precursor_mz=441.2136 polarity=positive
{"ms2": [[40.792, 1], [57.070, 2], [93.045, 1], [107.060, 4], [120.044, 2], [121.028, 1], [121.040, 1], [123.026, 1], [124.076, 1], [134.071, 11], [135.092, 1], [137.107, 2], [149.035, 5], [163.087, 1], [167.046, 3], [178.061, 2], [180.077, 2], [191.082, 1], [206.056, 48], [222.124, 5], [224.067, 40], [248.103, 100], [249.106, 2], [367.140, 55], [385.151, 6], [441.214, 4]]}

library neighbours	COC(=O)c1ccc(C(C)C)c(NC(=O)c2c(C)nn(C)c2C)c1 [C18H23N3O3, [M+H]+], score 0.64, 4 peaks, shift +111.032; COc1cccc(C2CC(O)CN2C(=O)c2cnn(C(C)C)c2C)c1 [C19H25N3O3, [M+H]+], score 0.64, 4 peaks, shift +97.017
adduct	[M+H]+
formula	C23H28N4O5
groups	ester; amide; benzene ring; pyrimidine
smiles	CCCCOC(=O)c1ccc(NC(=O)c2cc3c(=O)n(C)c(=O)n(C)c3n2CCC)cc1
instrument	Orbitrap ID-X
collision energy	NCE 20/30/60 merged
